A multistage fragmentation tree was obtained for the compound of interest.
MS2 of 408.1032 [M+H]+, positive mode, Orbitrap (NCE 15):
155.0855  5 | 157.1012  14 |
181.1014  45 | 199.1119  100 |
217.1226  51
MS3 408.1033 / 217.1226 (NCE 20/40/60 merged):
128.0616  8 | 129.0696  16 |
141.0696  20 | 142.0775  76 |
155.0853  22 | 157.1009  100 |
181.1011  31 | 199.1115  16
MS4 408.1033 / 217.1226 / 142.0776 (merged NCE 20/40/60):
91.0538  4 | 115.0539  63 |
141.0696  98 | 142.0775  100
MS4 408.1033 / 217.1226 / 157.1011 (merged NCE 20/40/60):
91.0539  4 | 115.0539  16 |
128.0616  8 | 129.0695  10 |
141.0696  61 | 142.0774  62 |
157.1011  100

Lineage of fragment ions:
C20H23ClNO4S+, minus C6H6ClNO2S gives C14H17O2+, minus C3H7O2 gives C11H10+
C20H23ClNO4S+, minus C6H6ClNO2S gives C14H17O2+, minus C2H4O2 gives C12H13+
FORMULA	C20H22ClNO4S
SMILES	Cc1ccc2c(c1CCC(=O)O)CCC(NS(=O)(=O)c1ccc(Cl)cc1)C2
NAME	terutroban
